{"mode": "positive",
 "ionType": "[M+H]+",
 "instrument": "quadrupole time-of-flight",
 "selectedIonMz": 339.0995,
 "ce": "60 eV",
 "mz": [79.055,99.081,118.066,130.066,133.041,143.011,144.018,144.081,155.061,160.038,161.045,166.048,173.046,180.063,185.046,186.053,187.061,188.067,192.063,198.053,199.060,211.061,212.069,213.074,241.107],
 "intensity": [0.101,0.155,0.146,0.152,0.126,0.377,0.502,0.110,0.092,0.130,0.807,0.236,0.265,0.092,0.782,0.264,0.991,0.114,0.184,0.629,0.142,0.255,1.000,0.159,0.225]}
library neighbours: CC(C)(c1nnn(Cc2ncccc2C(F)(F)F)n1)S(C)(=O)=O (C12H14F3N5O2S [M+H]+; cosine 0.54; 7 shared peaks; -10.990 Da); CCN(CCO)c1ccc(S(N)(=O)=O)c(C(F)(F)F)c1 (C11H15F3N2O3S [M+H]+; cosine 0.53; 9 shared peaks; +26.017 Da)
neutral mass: 338.0912
formula: C13H17F3N2O3S
smiles: CC(Nc1ccc(S(N)(=O)=O)c(C(F)(F)F)c1)C1CCCO1
name: 4-{[1-(oxolan-2-yl)ethyl]amino}-2-(trifluoromethyl)benzene-1-sulfonamide
